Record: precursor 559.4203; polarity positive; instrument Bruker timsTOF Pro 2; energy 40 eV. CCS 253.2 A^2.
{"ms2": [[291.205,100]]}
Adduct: [2M+Na]+
Neutral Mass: 268.2151
Formula: C15H28N2O2
Fragments: 291.205 C15H28N2NaO2+
Rdbe: 3
